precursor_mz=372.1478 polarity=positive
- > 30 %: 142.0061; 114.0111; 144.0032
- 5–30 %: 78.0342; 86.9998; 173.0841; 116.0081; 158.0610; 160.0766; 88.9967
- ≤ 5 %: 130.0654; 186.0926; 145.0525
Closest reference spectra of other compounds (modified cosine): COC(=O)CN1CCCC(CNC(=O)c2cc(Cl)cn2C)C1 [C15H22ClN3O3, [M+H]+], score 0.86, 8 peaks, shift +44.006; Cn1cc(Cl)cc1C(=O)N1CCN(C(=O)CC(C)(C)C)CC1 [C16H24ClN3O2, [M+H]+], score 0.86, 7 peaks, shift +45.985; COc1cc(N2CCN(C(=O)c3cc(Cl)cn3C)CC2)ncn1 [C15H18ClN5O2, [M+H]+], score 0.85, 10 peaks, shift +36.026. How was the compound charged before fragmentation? [M+H]+. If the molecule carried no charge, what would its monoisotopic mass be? 371.1401. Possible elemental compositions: C20H22ClN3O2 (+1.3 ppm), C14H26FNO7S (-2.4 ppm), C17H26ClN3O2S (-7.8 ppm), C13H21N7O4S (+7.9 ppm), C16H18ClN9 (+8.5 ppm); 78 CHNOPSFCl formulas within 10 ppm. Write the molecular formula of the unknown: C20H22ClN3O2. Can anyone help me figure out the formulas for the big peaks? 186.0926 C12H12NO+; 173.0841 C8H14ClN2+; 160.0766 C10H10NO+; 158.0610 C10H8NO+; 142.0061 C6H5ClNO+; 130.0654 C9H8N+; 114.0111 C5H5ClN+; 78.0342 C5H4N+. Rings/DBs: 11. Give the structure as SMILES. COc1ccc2[nH]cc(C3CCN(C(=O)c4cc(Cl)cn4C)CC3)c2c1. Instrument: Bruker timsTOF Pro 2. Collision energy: 60 eV. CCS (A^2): 194.2.
